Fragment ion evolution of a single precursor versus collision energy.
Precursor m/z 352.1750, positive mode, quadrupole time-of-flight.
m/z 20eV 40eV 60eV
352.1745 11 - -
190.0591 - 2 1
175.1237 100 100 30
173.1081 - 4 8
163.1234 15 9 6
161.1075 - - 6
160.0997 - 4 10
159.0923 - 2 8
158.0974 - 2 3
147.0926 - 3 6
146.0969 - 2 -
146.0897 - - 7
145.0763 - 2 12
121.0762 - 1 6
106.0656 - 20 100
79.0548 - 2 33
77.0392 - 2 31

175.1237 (C11H15N2+) is most intense at low collision energy but is overtaken by 106.0656 (C7H8N+) at high collision energy.
Adduct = [M+H]+
Fragments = 175.1237 C11H15N2+; 163.1234 C10H15N2+; 145.0763 C9H9N2+; 106.0656 C7H8N+; 77.0392 C6H5+
Formula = C17H20F3N5
Name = 4-methyl-N-{[6-methyl-2-(pyrrolidin-1-yl)pyridin-3-yl]methyl}-6-(trifluoromethyl)pyrimidin-2-amine
Smiles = Cc1ccc(CNc2nc(C)cc(C(F)(F)F)n2)c(N2CCCC2)n1
